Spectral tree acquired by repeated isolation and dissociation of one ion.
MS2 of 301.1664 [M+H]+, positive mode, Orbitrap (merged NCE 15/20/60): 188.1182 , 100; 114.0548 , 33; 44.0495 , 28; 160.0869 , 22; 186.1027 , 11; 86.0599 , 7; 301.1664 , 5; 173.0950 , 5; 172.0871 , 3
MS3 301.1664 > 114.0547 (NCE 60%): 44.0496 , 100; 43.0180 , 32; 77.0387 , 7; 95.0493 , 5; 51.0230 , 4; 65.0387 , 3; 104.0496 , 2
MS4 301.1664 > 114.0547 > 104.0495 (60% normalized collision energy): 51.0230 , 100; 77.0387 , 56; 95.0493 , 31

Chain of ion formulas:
C16H21N4O2+ -(C11H13N3)-> C5H8NO2+
{"formula": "C16H20N4O2", "smiles": "CC(=O)N(C)CC(=O)N1CCCc2c1ccc1c2ncn1C"}
